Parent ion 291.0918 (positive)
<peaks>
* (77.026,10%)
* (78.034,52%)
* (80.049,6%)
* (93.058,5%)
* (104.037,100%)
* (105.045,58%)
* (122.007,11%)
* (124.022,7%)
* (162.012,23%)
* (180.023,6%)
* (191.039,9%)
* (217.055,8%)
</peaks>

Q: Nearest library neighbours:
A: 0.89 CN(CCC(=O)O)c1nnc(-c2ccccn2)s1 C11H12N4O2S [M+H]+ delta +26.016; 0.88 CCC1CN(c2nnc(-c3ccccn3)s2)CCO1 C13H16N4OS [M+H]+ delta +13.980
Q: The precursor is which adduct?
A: [M+H]+
Q: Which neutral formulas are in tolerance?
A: C13H14N4O2S (+2.7 ppm), C7H17Cl2FN6O (+7.0 ppm), C12H18O6S (+7.3 ppm), C15H15ClN2O2 (+8.0 ppm); 47 CHNOPSFCl formulas within 10 ppm
Q: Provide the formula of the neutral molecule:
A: C13H14N4O2S
Q: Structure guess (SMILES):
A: O=C(O)C1CCCN(c2nnc(-c3ccccn3)s2)C1
Q: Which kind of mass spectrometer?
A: Bruker timsTOF Pro 2
Q: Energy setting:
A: 60 eV
Q: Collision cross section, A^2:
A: 161.3
